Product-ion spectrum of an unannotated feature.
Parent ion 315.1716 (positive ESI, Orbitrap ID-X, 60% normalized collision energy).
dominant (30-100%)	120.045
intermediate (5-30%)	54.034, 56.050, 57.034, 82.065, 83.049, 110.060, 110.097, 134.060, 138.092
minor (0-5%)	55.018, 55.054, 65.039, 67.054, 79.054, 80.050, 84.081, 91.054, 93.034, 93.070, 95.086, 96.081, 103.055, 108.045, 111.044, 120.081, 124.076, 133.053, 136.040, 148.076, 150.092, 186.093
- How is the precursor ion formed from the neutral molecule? [M+H]+
- Chemical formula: C18H22N2O3
- Annotation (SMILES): CCc1noc(CC)c1CC(=O)N1c2ccccc2OCC1C
